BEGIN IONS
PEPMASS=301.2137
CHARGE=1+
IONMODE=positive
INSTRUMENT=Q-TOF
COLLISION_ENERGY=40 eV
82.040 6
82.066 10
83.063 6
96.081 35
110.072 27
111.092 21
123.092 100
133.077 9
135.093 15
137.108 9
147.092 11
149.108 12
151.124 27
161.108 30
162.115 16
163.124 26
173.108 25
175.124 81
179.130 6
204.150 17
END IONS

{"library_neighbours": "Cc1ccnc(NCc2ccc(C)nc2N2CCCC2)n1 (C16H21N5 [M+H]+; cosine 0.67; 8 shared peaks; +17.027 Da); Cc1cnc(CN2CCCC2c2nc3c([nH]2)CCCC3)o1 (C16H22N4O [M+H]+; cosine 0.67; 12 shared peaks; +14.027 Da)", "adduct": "[M+H]+", "formula": "C16H24N6", "precursor_ion": "C16H25N6+", "rdbe": "8", "groups": "tertiary amine, pyrrolidine, imidazole", "smiles": "CCn1nncc1CN1CCCC1c1nc2c([nH]1)CCCC2", "name": "2-{1-[(1-ethyl-1H-1,2,3-triazol-5-yl)methyl]pyrrolidin-2-yl}-4,5,6,7-tetrahydro-1H-1,3-benzodiazole"}
